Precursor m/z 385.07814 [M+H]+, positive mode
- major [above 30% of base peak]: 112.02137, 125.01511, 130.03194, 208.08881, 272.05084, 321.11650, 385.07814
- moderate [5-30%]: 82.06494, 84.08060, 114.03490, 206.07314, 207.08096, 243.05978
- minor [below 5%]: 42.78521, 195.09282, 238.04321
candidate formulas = C17H18ClFN2O3S (-0.5 ppm), C11H21F4N2O2PS2 (-2.5 ppm), C16H16O11 (+4.2 ppm), C21H15F2O3P (-4.7 ppm); 100 CHNOPSFCl formulas within 5 ppm
formula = C17H18ClFN2O3S
fragments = 272.05084 C12H15ClNO2S+, 130.03194 C5H8NOS+, 125.01511 C7H6Cl+, 112.02137 C5H6NS+, 82.06494 C5H8N+
diagnostic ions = 125.01511 = chlorobenzyl
groups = sulfonamide; benzene ring; pyridine; pyrrolidine; aryl fluoride; aryl chloride
smiles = O=S(=O)(Cc1cccc(Cl)c1)N1CCC(COc2ccc(F)cn2)C1
instrument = Orbitrap ID-X
collision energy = 20% (normalized)
